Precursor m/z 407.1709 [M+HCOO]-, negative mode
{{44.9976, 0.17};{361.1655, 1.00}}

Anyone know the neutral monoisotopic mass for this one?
362.1729
What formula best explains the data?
C20H26O6
Proposed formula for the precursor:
C21H27O8-
What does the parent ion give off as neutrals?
CH2O2 (formic acid from the adduct) to 361.1655
To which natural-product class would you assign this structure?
Shikimates and Phenylpropanoids; Lignans; Dibenzylbutane lignans
SMILES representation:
c1c(CC(CO)C(CO)Cc2ccc(O)c(OC)c2)ccc(O)c1OC
Compound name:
Secoisolariciresinol
Biological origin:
Vitis vinifera, Taxus wallichiana and 62 more
Instrument:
Orbitrap ID-X
CE:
15% (normalized)
